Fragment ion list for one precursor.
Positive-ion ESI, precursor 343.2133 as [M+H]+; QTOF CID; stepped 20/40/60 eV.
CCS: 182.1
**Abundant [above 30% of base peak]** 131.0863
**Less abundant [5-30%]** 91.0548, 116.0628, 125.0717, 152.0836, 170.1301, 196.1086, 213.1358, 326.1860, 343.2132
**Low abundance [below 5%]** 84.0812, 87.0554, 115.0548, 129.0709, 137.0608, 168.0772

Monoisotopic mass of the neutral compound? 342.2056
For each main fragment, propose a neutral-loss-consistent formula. 196.1086 C9H14N3O2+, 131.0863 C10H11+, 91.0548 C7H7+
Composition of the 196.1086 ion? C9H14N3O2+
Which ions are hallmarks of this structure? 91.0548 = benzyl/tropylium
Which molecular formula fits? C19H26N4O2
Does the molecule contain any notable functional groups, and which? urea; benzene ring; piperidine
SMILES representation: O=C(NCc1ccc2c(c1)CCC2)N1CCC(N2CCNC2=O)CC1
Which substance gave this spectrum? N-[(2,3-dihydro-1H-inden-5-yl)methyl]-4-(2-oxoimidazolidin-1-yl)piperidine-1-carboxamide
